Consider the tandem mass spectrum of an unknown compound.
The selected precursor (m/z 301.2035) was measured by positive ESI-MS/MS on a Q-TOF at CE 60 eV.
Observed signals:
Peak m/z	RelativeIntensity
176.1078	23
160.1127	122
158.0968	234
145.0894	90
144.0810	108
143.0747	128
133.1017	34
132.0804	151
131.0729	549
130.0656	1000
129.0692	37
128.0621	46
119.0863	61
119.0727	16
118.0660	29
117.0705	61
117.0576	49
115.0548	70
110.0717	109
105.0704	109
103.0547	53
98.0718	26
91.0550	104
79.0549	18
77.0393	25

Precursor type [M+H]+; M(neutral) = 301.2035 - 1.0073 = 300.1962 Da.
My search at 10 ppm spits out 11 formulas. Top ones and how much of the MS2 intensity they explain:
C14H25FN4O2 +0.2 ppm, 47%
C15H29N2O2P -1.5 ppm, 16%
C17H24N4O +4.0 ppm, 90%
C10H21FN10 +9.2 ppm, 58%
C17H24N4O (+4.0 ppm, RDBE 8) gives the best fit to the product ions.
The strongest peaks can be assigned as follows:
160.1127 C11H14N+, loss of C6H11N3O
158.0968 C11H12N+, loss of C6H13N3O
143.0747 C10H9N+, loss of C7H16N3O
132.0804 C9H10N+, loss of C8H15N3O
131.0729 C9H9N+, loss of C8H16N3O
130.0656 C9H8N+, loss of C8H17N3O
105.0704 C8H9+, loss of C9H16N4O
Cleavage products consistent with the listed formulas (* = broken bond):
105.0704 *c1ccc(CC)cc1
Final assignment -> 4-[(5-ethyl-1H-1,2,4-triazol-3-yl)methyl]-2-(4-ethylphenyl)morpholine, C17H24N4O, CCc1ccc(C2CN(Cc3n[nH]c(CC)n3)CCO2)cc1
